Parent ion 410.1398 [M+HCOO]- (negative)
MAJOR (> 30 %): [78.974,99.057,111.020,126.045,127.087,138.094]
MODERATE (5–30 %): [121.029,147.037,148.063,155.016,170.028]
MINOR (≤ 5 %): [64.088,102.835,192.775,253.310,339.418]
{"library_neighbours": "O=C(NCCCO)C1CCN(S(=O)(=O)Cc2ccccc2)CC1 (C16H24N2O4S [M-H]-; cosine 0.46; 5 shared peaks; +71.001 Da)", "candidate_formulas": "C17H23N3O4S (+1.8 ppm), C15H25FNO6P (+3.4 ppm), C14H24F5NO2S (-8.7 ppm); 83 CHNOPSFCl formulas within 10 ppm", "formula": "C17H23N3O4S", "smiles": "NC(=O)C1(NC(=O)C2CCCN(S(=O)(=O)Cc3ccccc3)C2)CC1", "instrument": "Bruker timsTOF Pro 2", "collision_energy": "60 eV", "ccs": "191.2"}
